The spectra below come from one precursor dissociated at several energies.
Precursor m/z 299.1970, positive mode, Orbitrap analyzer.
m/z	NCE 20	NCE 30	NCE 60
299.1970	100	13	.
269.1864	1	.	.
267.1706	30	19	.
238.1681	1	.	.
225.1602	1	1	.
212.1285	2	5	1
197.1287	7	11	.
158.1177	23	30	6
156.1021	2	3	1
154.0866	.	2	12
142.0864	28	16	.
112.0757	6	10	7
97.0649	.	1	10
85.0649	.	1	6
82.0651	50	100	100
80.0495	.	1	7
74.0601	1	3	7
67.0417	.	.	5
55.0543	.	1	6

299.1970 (C15H27N2O4+) dominates at low energy and 82.0651 (C5H8N+) at high energy.
{"adduct": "[M+H]+", "fragments": "267.1706 C14H23N2O3+, 197.1287 C10H17N2O2+, 158.1177 C8H16NO2+, 154.0866 C8H12NO2+, 142.0864 C7H12NO2+, 97.0649 C6H9O+, 82.0651 C5H8N+", "formula": "C15H26N2O4", "smiles": "CON1CCC(C(=O)N2CCOC(C3CCCO3)C2)CC1"}
